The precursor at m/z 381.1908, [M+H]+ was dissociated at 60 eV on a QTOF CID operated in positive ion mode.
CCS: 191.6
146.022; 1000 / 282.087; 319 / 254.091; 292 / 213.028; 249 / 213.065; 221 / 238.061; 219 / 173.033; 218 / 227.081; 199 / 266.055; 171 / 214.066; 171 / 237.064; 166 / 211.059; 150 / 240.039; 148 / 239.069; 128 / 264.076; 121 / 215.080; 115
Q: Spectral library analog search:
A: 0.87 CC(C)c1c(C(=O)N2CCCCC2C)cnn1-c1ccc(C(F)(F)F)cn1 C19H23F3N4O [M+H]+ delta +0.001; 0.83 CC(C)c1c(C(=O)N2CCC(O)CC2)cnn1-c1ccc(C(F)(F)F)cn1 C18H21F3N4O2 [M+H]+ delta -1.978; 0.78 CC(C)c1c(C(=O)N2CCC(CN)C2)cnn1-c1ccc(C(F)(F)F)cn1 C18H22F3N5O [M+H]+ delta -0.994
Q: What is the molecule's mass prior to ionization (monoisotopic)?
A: 380.1824
Q: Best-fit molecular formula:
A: C19H23F3N4O
Q: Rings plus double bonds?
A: 9
Q: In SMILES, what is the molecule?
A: CC(C)c1c(C(=O)N2CCC(C)(C)C2)cnn1-c1ccc(C(F)(F)F)cn1
